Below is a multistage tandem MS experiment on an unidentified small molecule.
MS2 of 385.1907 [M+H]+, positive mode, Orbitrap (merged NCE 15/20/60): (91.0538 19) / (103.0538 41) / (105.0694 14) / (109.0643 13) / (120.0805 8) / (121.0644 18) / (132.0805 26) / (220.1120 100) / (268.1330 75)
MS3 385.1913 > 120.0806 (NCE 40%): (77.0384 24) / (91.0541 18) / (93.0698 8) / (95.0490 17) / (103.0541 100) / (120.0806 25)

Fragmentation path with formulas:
C25H25N2O2+ -(C17H15NO2)-> C8H10N+
formula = C25H24N2O2
smiles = c1cccc(C(CNC(=O)COc2cccc(C)c2)c2c[nH]c3ccccc23)c1
